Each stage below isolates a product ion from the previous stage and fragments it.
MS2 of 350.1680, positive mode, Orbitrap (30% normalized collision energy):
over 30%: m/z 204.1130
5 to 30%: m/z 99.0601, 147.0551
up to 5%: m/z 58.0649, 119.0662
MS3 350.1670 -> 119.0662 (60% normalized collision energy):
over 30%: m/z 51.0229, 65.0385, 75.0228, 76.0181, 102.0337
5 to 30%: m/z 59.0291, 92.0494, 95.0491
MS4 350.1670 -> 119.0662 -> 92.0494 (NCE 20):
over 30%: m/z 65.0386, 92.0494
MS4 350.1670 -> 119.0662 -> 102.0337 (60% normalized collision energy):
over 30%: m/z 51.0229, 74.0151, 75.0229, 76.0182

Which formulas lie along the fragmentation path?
C18H22F2N3O2+ -(C12H13N3O2)-> C6H9F2+
Precursor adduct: [M+H]+. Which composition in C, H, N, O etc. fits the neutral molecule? C18H21F2N3O2. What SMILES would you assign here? CCN(Cc1nc2ccccc2c(=O)[nH]1)C(=O)C1CCC(F)(F)CC1.
